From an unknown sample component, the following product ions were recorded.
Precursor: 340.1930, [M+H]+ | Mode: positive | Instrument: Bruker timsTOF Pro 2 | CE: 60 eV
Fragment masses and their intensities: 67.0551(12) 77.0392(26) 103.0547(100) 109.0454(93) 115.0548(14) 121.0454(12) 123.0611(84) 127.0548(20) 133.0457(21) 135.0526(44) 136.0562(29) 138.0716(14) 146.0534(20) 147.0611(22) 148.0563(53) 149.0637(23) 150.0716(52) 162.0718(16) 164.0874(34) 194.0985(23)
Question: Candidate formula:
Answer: C18H26FNO4
Question: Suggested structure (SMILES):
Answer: c1c(F)cccc1C1CN(CC(O)COC2CCOCC2)CCO1
